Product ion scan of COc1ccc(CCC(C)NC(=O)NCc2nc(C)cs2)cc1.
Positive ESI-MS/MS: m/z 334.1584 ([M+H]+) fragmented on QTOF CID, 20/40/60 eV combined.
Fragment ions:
70.995  3
72.003  8
112.022  100 C5H6NS+
121.065  11 C8H9O+
129.049  51 C5H9N2S+
155.028  9 C6H7N2OS+
180.139  5 C11H18NO+
Collision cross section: 174.9
